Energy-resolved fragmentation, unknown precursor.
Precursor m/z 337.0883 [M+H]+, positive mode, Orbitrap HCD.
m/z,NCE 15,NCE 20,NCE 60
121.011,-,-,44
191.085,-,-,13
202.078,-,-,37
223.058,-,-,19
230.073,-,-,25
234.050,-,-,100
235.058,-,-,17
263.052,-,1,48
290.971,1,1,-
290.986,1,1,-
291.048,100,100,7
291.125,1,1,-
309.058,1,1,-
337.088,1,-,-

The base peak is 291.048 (C18H11O2S+) when the collision energy is low and 234.050 (C16H10S+) when it is high.
1. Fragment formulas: 291.048 C18H11O2S+, 263.052 C17H11OS+, 235.058 C16H11S+, 234.050 C16H10S+
2. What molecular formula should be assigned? C20H16O3S
3. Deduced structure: CCOC(=O)c1c(-c2ccccc2)cc(-c2ccccc2)sc1=O
